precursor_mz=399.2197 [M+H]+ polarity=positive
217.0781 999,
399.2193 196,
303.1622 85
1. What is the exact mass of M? 398.2118
2. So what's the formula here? C22H27FN4O2
3. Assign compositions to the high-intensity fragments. 303.1622 C16H20FN4O+; 217.0781 C12H10FN2O+
4. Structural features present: amide, benzene ring, piperazine, pyrazole, aryl fluoride
5. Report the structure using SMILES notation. CCc1c(C(=O)N2CCN(C(=O)C3CCCC3)CC2)cnn1-c1ccc(F)cc1
6. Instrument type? Bruker timsTOF Pro 2
7. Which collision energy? 20 eV
8. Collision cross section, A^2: 200.2
